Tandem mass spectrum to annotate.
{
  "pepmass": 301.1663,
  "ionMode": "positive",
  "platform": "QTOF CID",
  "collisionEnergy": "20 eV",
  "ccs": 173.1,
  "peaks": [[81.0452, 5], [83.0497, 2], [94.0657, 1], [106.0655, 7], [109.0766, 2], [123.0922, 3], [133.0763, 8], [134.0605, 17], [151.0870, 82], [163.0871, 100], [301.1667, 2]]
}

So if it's [M+H]+, the molecule itself is 301.1663 - 1.0073 = 300.1590 Da.
A 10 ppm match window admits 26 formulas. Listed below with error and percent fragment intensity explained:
C16H20N4O2 +1.3 ppm, 100%
C13H21FN4O3 -2.5 ppm, 100%
C14H25N2O3P -4.2 ppm, 100%
C9H17FN10O +6.5 ppm, 100%
C13H24N4O2S -9.9 ppm, 100%
Candidate C16H20N4O2 preferred (+1.3 ppm, RDBE 9); candidates such as C13H21FN4O3 achieve the same coverage only with more heteroatom kinds.
Annotated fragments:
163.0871 C9H11N2O+, loss of C7H10N2O
151.0870 C8H11N2O+, loss of C8H10N2O
134.0605 C8H8NO+, loss of C8H13N3O
133.0763 C8H9N2+, loss of C8H12N2O2
123.0922 C7H11N2+, loss of C9H10N2O2
106.0655 C7H8N+, loss of C9H13N3O2
81.0452 C4H5N2+, loss of C12H16N2O2
Substructure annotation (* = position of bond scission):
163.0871 *CNC(=O)c1ccc(C)c(C)n1
151.0870 *CC1CCOC1c1cn[nH]c1
134.0605 *C(=O)c1ccc(C)c(C)n1
106.0655 *c1ccc(C)c(C)n1
Structure: Cc1ccc(C(=O)NCC2CCOC2c2cn[nH]c2)nc1C (C16H20N4O2).
